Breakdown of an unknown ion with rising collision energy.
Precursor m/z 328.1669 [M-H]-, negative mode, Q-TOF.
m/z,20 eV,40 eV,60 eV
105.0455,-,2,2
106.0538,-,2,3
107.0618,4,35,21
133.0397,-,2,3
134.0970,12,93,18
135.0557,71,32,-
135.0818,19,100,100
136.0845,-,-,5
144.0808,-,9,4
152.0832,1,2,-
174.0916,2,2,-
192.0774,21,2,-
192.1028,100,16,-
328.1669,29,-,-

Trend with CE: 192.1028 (C11H14NO2-) dominant early, 135.0818 (C9H11O-) dominant late.
Q: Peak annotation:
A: 192.1028 C11H14NO2-, 192.0774 C9H10N3O2-, 135.0818 C9H11O-, 135.0557 C7H7N2O-, 134.0970 C9H12N-, 107.0618 C6H7N2-
Q: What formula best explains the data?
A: C18H23N3O3
Q: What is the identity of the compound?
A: N-[3-(1H-imidazol-2-yl)oxolan-3-yl]-2-(2,4,6-trimethylphenoxy)acetamide
Q: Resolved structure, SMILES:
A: Cc1cc(C)c(OCC(=O)NC2(c3ncc[nH]3)CCOC2)c(C)c1
